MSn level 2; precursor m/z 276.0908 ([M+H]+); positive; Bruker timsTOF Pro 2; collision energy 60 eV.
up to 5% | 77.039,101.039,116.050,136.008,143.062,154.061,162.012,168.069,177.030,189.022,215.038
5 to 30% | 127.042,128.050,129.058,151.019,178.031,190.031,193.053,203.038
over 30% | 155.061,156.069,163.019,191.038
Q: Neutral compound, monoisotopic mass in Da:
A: 275.0825
Q: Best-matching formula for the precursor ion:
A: C14H15ClN3O+
Q: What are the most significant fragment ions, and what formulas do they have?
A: 191.038 C10H8ClN2+; 156.069 C10H8N2+; 155.061 C10H7N2+
Q: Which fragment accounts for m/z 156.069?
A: C10H8N2+
Q: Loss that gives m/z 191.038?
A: C4H7NO
Q: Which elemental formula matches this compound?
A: C14H14ClN3O
Q: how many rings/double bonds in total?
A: 9
Q: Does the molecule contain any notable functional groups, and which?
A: lactam, aniline nitrogen, benzene ring, pyridine, aryl chloride
Q: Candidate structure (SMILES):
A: CN(c1ccnc2c(Cl)cccc12)C1CCNC1=O
